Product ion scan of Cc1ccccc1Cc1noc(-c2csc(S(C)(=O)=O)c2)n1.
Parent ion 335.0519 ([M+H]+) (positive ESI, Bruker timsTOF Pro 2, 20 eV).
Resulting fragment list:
ions <- data.frame(masses = c(105.070, 147.092, 148.076, 188.968, 190.964, 335.053),
  heights = c(37, 3, 15, 100, 10, 10),
  assignment = c("C8H9+", "C9H11N2+", NA, NA, NA, "C15H15N2O3S2+"))
